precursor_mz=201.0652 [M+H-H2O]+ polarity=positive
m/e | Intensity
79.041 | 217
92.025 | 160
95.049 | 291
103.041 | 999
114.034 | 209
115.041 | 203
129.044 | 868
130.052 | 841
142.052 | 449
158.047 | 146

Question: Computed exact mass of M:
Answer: 218.0691
Question: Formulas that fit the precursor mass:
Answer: C7H14F3O2P (+0.6 ppm), C6H11ClN6O (+0.9 ppm), C9H12F2N2S (-2.0 ppm), C6H10F4N2O2 (+3.0 ppm), C11H10N2O3 (-3.0 ppm); 6 CHNOPSFCl formulas within 5 ppm
Question: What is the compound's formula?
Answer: C11H10N2O3
Question: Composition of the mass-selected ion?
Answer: C11H9N2O2+
Question: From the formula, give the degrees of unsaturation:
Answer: 8
Question: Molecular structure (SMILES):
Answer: OC(=O)c1ccn(-c2cccc(OC)c2)n1
Question: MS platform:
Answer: Orbitrap ID-X
Question: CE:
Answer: NCE 60%
